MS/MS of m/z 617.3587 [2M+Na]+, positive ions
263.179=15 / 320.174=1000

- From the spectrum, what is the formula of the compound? C18H23N3O
- What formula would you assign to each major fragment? 320.174 C18H23N3NaO+
- Instrument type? Bruker timsTOF Pro 2
- Which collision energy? 20 eV
- Collision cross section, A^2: 249.7
